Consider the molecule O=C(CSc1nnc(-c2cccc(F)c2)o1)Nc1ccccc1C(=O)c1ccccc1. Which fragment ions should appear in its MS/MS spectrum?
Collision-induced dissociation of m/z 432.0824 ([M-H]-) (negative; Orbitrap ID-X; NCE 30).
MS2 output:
[41.9983 14];[57.9755 13];[95.0303 5];[115.9813 48];[135.0366 13];[138.0362 8];[139.0202 21];[163.0315 20];[178.0425 71];[179.0265 9];[182.0084 7];[195.0037 100];[197.0611 3];[209.0433 9];[213.0383 11];[221.0726 22];[236.0541 2];[295.0558 10];[302.0618 6];[358.1013 39]
